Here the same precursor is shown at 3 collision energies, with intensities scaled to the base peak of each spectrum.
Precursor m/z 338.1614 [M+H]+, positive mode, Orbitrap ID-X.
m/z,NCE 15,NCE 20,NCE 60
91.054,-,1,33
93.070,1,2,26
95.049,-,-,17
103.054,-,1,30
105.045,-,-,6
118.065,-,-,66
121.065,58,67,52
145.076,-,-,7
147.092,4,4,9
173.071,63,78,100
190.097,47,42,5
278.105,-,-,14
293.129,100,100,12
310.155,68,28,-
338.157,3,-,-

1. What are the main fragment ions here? 121.065 C8H9O+; 118.065 C8H8N+; 103.054 C8H7+; 95.049 C6H7O+; 93.070 C7H9+; 91.054 C7H7+
2. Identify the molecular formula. C18H19N5O2
3. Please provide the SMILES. Cc1ccc(C(=O)NCCc2ccc(O)cc2)c(-n2cnnn2)c1C
4. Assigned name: EiM08-39695
